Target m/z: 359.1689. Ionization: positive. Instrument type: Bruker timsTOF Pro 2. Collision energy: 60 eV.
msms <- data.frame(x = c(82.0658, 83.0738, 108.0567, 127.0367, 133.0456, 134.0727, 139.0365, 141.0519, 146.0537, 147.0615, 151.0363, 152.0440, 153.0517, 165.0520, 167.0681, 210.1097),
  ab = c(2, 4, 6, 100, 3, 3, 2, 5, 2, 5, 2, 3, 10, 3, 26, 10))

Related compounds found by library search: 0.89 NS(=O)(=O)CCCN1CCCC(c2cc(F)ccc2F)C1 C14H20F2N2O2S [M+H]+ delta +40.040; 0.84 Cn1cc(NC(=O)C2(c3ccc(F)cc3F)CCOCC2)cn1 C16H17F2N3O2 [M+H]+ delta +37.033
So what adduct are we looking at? [M+H]+
Possible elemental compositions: C19H20F2N4O (+3.1 ppm), C20H29Cl2F (-3.9 ppm), C19H28F2S2 (+4.4 ppm), C14H27FO9 (-6.4 ppm), C10H24ClFN8O3 (-7.7 ppm); 67 CHNOPSFCl formulas within 10 ppm
Anyone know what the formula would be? C19H20F2N4O
Q: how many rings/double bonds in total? 11
So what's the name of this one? 3-(2,5-difluorophenyl)-1-{[3-(1-methyl-1H-pyrazol-4-yl)-1,2-oxazol-5-yl]methyl}piperidine
Molecular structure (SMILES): Cn1cc(-c2cc(CN3CCCC(c4cc(F)ccc4F)C3)on2)cn1
